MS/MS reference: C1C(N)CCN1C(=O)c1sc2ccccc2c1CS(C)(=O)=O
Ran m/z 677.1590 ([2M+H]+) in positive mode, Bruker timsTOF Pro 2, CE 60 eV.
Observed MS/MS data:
[175.021]=8;
[191.018]=2;
[259.090]=100
Ion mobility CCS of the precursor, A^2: 247.5
